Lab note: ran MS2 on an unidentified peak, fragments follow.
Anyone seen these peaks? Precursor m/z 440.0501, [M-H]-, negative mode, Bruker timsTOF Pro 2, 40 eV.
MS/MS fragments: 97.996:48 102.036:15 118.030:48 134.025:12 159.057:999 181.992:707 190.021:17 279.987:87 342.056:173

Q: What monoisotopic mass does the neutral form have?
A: 441.0565
Q: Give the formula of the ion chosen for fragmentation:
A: C19H14N5O4S2-
Q: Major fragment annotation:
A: 342.056 C16H12N3O4S-; 279.987 C10H6N3O3S2-; 181.992 C7H4NO3S-; 159.057 C9H7N2O-; 118.030 C7H4NO-; 97.996 C3H2N2S-
Q: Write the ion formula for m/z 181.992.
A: C7H4NO3S-
Q: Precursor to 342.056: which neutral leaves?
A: C3H2N2S
Q: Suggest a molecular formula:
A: C19H15N5O4S2
Q: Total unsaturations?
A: 15
Q: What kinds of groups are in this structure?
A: amide, sulfonamide, benzene ring, thiazole
Q: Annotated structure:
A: O=C(Cc1n[nH]c(=O)c2ccccc12)Nc1ccc(S(=O)(=O)Nc2nccs2)cc1
